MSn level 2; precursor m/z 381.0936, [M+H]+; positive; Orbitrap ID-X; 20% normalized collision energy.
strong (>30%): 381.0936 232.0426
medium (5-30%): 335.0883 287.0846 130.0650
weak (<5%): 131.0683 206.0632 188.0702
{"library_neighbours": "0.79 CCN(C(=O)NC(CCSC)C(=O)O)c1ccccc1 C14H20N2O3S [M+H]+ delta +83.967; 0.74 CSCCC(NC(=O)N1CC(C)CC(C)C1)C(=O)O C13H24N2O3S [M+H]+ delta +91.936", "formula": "C17H20N2O4S2", "class": "Organic acids and derivatives > Carboxylic acids and derivatives > Amino acids, peptides, and analogues", "smiles": "COc1cccc(-c2nc(C)c(C(=O)NC(CCSC)C(=O)O)s2)c1", "name": "(2S)-2-[[2-(3-methoxyphenyl)-4-methyl-1,3-thiazole-5-carbonyl]amino]-4-methylsulfanylbutanoic acid"}
